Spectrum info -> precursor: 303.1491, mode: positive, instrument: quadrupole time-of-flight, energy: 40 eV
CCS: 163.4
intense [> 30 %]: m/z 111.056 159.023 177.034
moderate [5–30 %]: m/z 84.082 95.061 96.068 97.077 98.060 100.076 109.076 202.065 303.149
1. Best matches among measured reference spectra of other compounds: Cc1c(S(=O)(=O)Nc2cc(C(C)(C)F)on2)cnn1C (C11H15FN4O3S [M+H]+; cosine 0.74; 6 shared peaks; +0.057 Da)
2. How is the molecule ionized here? [M+H]+
3. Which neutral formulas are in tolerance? C12H22N4O3S (+1.9 ppm), C8H21F2N6O2P (-4.4 ppm), C9H20F2N4O5 (+5.5 ppm); 31 CHNOPSFCl formulas within 10 ppm
4. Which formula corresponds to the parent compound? C12H22N4O3S
5. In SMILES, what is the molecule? Cc1cnn(C)c1S(=O)(=O)N1CCOC(CN(C)C)C1
